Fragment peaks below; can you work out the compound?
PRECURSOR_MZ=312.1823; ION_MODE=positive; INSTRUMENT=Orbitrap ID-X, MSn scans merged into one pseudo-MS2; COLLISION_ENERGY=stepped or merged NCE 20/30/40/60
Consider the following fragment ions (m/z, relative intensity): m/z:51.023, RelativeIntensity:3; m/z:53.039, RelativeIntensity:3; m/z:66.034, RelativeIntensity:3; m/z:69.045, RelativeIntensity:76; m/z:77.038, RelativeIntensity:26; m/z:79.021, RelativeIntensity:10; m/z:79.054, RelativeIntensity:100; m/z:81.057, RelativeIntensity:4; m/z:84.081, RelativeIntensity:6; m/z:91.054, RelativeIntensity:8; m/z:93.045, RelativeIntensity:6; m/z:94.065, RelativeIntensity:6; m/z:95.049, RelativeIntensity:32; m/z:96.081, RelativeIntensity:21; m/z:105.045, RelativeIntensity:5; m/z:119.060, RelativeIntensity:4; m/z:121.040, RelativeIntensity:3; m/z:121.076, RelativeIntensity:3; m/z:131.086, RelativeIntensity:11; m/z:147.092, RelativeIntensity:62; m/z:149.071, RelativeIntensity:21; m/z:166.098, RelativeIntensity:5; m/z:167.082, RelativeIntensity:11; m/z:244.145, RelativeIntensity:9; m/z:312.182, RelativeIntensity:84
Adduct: [M+H-H2O]+
Formula: C17H23N5O2
Smiles: O=C(NC1CC(Cn2cccn2)CC1O)c1[nH]ncc1C1CCC1
